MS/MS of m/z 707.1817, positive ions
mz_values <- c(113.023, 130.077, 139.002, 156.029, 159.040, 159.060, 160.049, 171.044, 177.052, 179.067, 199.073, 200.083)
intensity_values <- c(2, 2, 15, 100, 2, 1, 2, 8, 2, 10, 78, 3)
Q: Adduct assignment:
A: [2M+H]+
Q: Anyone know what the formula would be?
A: C17H14F3NO4
Q: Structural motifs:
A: carboxylic acid; amide; benzene ring; furan; trifluoromethyl
Q: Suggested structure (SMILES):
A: FC(F)(F)c1cccc(C2(NC(=O)c3cc(C(=O)O)co3)CCC2)c1
Q: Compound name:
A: 5-({1-[3-(trifluoromethyl)phenyl]cyclobutyl}carbamoyl)furan-3-carboxylic acid
Q: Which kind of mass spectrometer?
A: Bruker timsTOF Pro 2
Q: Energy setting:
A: 60 eV
Q: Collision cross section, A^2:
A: 242.4
